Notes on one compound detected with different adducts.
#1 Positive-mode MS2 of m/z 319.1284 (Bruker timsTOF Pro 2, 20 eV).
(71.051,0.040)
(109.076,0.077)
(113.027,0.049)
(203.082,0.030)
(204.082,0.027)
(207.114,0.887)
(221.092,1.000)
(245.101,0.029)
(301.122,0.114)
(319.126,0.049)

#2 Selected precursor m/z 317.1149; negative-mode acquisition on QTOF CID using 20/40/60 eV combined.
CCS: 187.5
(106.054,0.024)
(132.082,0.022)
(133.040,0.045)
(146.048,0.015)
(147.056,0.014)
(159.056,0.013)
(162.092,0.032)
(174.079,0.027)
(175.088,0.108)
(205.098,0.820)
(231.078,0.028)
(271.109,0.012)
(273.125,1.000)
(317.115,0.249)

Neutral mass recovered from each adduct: 318.1211 from 319.1284 as [M+H]+, 318.1222 from 317.1149 as [M-H]-.
FORMULA	C16H18N2O5
FRAGMENTS	from the [M+H]+ precursor, 221.092 C11H13N2O3+, 203.082 C11H11N2O2+, 113.027 C8H3N+, 109.076 C6H9N2+
SMILES	O=C(Nc1ccc(NC(=O)C2(C(=O)O)CC2)cc1)C1CCCO1
NAME	1-{[4-(oxolane-2-amido)phenyl]carbamoyl}cyclopropane-1-carboxylic acid
